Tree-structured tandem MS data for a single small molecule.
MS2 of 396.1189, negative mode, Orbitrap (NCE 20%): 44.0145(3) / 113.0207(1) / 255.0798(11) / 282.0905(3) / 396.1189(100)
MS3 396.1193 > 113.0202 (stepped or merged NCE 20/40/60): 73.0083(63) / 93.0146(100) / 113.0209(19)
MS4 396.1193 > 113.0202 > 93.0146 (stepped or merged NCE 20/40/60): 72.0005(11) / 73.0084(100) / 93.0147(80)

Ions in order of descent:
C18H20F2N3O3S- -(C12H17N3O3S)-> C6H3F2- -(FH)-> C6H2F-
Precursor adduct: [M-H]-. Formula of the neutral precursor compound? C18H21F2N3O3S. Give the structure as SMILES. CC(C)CN1CCn2cc(S(=O)(=O)NCc3ccc(F)cc3F)cc2C1=O.
